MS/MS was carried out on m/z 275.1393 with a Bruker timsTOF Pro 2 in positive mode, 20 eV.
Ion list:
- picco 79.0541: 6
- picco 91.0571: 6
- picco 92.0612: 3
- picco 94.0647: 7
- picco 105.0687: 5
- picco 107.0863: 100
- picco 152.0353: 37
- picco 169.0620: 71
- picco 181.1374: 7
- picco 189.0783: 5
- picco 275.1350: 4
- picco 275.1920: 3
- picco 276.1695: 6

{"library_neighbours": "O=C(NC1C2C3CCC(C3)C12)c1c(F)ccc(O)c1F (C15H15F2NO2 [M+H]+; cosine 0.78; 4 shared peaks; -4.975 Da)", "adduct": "[M+H-NH3]+", "formula": "C15H21N3O3", "fragments": "169.0620 C7H9N2O3+; 152.0353 C7H6NO3+; 107.0863 C8H11+", "smiles": "COc1cc(=O)[nH]cc1C(=O)NC1CCC2(CC1)CC2N", "name": "N-{1-aminospiro[2.5]octan-6-yl}-4-methoxy-6-oxo-1,6-dihydropyridine-3-carboxamide"}
